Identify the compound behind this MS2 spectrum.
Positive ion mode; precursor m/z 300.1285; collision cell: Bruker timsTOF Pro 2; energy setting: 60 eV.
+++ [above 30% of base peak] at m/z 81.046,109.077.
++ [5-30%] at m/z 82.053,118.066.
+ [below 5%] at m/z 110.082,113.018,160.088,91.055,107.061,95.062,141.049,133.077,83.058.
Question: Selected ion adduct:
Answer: [M+H]+
Question: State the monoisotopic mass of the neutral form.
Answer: 299.1205
Question: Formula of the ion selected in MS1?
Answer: C15H18N5S+
Question: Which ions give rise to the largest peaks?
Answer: 160.088 C9H10N3+, 113.018 C4H5N2S+, 109.077 C6H9N2+, 91.055 C7H7+, 82.053 C4H6N2+, 81.046 C4H5N2+
Question: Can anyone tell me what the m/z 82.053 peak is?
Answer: C4H6N2+
Question: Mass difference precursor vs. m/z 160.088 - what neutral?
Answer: C6H8N2S
Question: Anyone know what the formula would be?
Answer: C15H17N5S
Question: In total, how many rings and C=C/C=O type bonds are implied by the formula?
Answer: 10
Question: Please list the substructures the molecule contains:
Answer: thioether; benzene ring; imidazole
Question: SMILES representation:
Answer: CCn1ccnc1CSc1nnc(-c2ccc(C)cc2)[nH]1
Question: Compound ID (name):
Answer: 3-{[(1-ethyl-1H-imidazol-2-yl)methyl]sulfanyl}-5-(4-methylphenyl)-4H-1,2,4-triazole
